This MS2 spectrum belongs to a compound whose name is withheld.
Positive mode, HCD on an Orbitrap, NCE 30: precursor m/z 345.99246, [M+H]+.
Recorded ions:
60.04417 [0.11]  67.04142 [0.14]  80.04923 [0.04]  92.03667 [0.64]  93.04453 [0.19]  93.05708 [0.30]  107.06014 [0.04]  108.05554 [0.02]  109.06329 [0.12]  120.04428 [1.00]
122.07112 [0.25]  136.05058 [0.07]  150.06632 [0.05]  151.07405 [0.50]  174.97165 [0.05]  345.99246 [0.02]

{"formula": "C13H10Cl3N3O2", "smiles": "O=C(COc1c(Cl)cc(Cl)cc1Cl)NN=Cc1ccc[nH]1"}
